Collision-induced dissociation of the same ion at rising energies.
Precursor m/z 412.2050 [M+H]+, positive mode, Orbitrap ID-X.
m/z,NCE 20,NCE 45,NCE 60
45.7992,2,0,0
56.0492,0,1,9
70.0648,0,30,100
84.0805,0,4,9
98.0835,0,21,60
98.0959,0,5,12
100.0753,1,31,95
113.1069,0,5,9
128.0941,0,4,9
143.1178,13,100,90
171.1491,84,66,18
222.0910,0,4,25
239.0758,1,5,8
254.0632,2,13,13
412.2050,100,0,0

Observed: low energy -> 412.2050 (C23H30N3O2S+) base peak; high energy -> 70.0648 (C4H8N+) base peak.
Key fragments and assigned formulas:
254.0632 C15H12NOS+; 222.0910 C15H12NO+; 171.1491 C9H19N2O+; 143.1178 C7H15N2O+; 100.0753 C5H10NO+; 98.0959 C6H12N+; 98.0835 C5H10N2+; 70.0648 C4H8N+
MolecularFormula:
C23H29N3O2S
Give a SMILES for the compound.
CC(=O)c1ccc2c(c1)N(CCCN1CCN(CCO)CC1)c1ccccc1S2
Exam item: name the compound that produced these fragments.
Acetophenazine
